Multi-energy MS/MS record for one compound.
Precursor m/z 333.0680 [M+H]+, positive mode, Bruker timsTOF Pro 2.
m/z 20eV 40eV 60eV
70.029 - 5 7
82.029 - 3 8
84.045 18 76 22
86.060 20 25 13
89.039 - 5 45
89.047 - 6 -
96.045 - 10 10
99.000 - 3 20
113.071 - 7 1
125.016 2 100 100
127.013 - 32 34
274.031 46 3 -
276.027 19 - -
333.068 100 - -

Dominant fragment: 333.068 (C13H18ClN2O4S+) at low energy, 125.016 (C7H6Cl+) at high energy.
{"fragments": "274.031 C11H13ClNO3S+, 125.016 C7H6Cl+, 96.045 C5H6NO+, 89.039 C7H5+, 86.060 C4H8NO+, 84.045 C4H6NO+", "formula": "C13H17ClN2O4S", "smiles": "CNC(=O)C1CN(S(=O)(=O)c2cccc(Cl)c2C)CCO1"}
